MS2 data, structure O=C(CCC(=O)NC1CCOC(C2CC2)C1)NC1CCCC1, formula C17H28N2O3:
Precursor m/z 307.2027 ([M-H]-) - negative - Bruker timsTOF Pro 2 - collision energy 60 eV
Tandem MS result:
166.084, 6 / 162.094, 5 <C10H12NO-> / 140.110, 4 <C8H14NO-> / 138.093, 100 <C8H12NO-> / 120.084, 5 <C8H10N-> / 72.045, 4 <C3H6NO-> / 71.051, 11 <C4H7O->
